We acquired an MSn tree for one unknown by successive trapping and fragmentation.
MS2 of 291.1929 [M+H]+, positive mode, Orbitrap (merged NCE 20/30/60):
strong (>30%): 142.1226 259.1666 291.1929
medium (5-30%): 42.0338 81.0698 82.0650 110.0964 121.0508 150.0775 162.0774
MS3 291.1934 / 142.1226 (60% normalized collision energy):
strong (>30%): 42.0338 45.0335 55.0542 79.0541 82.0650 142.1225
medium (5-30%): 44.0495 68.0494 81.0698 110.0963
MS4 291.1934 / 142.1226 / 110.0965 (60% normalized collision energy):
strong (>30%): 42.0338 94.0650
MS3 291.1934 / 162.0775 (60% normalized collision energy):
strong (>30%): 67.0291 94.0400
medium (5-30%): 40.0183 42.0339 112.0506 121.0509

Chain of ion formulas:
C14H23N6O+, minus C6H7N5 gives C8H16NO+, minus CH4O gives C7H12N+
C14H23N6O+, minus C7H15NO gives C7H8N5+
Formula	C14H22N6O
Smiles	COCC1(CNc2nccn3c(C)nnc23)CCNCC1
